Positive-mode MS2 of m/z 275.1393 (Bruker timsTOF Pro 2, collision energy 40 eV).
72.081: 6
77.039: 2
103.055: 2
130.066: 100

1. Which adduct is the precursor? [M+H]+
2. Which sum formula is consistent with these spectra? C15H18N2O3
3. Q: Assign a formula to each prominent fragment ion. 130.066 C9H8N+, 72.081 C4H10N+
4. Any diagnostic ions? 130.066 = indolylmethyl (quinolinium), 72.081 = valine immonium
5. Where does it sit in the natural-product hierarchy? Amino acids and Peptides; Small peptides; Dipeptides
6. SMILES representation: CC(C)C(NC(=O)Cc1c[nH]c2ccccc12)C(=O)O
7. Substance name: 2-[2-(1H-indol-3-yl)acetamido]-3-methylbutanoic acid
8. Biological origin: Solanum lycopersicum
